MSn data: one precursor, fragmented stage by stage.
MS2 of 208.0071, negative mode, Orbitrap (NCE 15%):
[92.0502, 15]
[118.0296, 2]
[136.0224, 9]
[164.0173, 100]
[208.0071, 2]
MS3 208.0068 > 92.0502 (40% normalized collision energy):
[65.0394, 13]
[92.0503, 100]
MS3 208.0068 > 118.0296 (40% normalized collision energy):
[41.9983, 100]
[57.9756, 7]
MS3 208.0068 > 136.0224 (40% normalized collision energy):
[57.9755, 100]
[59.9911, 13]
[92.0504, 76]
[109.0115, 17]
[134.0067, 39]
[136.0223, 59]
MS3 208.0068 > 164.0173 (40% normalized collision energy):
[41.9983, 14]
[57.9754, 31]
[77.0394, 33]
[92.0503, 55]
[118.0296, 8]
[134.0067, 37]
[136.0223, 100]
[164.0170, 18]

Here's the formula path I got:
C9H6NO3S- -(C2O3)-> C7H6NS-
C9H6NO3S- -(CO2)-> C8H6NOS-
{"adduct": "[M-H]-", "formula": "C9H7NO3S", "smiles": "O=C(O)Cn1sc(=O)c2ccccc21"}
